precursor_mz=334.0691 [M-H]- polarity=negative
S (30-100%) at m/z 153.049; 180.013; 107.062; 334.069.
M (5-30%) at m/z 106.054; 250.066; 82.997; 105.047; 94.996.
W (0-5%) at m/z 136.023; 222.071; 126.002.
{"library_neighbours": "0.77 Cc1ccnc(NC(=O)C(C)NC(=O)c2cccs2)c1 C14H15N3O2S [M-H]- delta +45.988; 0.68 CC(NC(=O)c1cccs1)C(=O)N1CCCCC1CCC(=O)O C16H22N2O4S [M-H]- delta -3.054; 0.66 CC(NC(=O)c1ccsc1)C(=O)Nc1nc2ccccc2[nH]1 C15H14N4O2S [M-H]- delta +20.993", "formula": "C15H17N3O2S2", "fragments": "250.066 C11H12N3O2S-; 180.013 C8H6NO2S-; 153.049 C7H9N2S-; 107.062 C6H7N2-; 106.054 C6H6N2-", "name": "N-{4-[(methylsulfanyl)methyl]pyridin-2-yl}-2-[(thiophen-2-yl)formamido]propanamide", "smiles": "CSCc1ccnc(NC(=O)C(C)NC(=O)c2cccs2)c1", "instrument": "Bruker timsTOF Pro 2", "collision_energy": "stepped 20/40/60 eV", "ccs": "185.4"}
